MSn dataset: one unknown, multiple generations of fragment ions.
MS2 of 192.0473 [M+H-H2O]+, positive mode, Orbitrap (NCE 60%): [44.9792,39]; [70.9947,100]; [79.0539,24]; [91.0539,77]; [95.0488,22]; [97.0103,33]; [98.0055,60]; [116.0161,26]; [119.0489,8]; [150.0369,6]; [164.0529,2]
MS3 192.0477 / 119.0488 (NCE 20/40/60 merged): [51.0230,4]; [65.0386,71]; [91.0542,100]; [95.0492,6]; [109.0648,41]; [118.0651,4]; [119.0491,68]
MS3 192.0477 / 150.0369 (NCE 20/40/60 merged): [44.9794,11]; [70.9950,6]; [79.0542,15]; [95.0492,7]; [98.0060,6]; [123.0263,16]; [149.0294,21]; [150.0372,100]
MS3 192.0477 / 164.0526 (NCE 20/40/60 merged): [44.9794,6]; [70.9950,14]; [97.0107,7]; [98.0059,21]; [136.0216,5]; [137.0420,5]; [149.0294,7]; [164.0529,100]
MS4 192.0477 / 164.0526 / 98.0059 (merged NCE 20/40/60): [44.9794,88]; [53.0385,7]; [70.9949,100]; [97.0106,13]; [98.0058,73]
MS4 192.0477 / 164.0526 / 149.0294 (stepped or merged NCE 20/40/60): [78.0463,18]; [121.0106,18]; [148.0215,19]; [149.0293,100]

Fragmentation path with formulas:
C10H10NOS+, minus C2H2O gives C8H8NS+
C10H10NOS+, minus CO gives C9H10NS+, minus C5H6 gives C4H4NS+
C10H10NOS+, minus CO gives C9H10NS+, minus CH3 gives C8H7NS+
- Composition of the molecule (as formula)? C10H11NO2S
- Assigned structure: O=C(O)C1C2CCC1(c1cscn1)C2
